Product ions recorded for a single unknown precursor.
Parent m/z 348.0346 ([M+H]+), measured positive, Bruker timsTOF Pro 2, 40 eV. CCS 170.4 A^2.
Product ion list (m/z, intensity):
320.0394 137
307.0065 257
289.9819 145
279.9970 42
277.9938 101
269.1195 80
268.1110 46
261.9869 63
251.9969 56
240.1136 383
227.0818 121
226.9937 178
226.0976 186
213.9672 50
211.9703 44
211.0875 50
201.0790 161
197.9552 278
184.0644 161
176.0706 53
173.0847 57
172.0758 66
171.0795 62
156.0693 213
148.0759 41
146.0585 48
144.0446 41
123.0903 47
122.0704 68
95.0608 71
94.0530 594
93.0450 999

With [M+H]+ as the ion type, we get M = 348.0346 - 1.0073 = 347.0273.
Allowing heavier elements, C15H14BrN3O2 fits at +1.1 ppm (RDBE 10).
Identify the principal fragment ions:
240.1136 C14H14N3O+, loss of CHBrO
226.0976 C13H12N3O+, loss of C2H3BrO
197.9552 C7H5BrNO+, loss of C8H10N2O
94.0530 C5H6N2+, loss of C10H9BrNO2
93.0450 C5H5N2+, loss of C10H10BrNO2
Assign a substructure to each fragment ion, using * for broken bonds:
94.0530 *c1ccnc(C)n1
93.0450 *c1ccnc(C)n1
Identified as 6-bromo-2-methyl-4-(2-methylpyrimidine-4-carbonyl)-3,4-dihydro-2H-1,4-benzoxazine (C15H14BrN3O2); SMILES: Cc1nccc(C(=O)N2CC(C)Oc3ccc(Br)cc32)n1
